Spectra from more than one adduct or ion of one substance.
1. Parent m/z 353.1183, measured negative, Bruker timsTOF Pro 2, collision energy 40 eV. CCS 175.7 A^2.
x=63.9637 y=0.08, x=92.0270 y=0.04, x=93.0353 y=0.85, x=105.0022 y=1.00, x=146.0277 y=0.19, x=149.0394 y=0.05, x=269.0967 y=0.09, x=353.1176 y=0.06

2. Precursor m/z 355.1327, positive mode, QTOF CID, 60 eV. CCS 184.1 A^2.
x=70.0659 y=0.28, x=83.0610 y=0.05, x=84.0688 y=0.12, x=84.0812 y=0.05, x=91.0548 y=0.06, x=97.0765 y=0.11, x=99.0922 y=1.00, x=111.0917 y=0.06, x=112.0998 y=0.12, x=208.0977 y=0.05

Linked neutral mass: 354.1256 from 353.1183 as [M-H]-, 354.1254 from 355.1327 as [M+H]+
Question: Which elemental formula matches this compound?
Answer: C16H22N2O5S
Question: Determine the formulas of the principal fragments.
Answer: from the [M+H]+ precursor, 112.0998 C6H12N2+; 99.0922 C5H11N2+; 97.0765 C5H9N2+; 84.0688 C4H8N2+; 70.0659 C4H8N+
Question: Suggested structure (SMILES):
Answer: O=C(O)c1cccc(OCCN2CCN(S(=O)(=O)C3CC3)CC2)c1
